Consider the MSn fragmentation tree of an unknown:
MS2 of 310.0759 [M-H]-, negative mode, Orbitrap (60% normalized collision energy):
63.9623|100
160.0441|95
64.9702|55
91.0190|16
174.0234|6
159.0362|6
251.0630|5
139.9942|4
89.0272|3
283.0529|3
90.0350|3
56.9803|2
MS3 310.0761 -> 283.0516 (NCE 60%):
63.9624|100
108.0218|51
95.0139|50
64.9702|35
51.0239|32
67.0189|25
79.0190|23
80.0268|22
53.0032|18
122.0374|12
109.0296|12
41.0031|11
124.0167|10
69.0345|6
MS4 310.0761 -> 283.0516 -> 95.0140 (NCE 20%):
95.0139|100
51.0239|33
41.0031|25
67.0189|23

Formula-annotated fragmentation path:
C14H16NO5S- -(C2H3)-> C12H13NO5S-
Neutral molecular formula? C14H17NO5S
2D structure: COc1cc(C(=O)O)ccc1S(=O)(=O)NC1CC=CCC1
